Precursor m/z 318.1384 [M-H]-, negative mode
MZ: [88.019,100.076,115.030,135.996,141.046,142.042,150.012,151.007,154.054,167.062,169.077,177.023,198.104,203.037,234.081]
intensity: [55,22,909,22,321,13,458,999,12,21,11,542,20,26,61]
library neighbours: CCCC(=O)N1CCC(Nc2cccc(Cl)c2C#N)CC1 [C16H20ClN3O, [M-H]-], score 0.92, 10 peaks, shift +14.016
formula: C17H22ClN3O
fragments: 177.023 C9H6ClN2-, 151.007 C7H4ClN2-, 115.030 C7H3N2-
rdbe: 8
smiles: CC(C)CC(=O)N1CCC(Nc2ccc(C#N)c(Cl)c2)CC1
instrument: Bruker timsTOF Pro 2
collision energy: 60 eV
ccs: 184.4
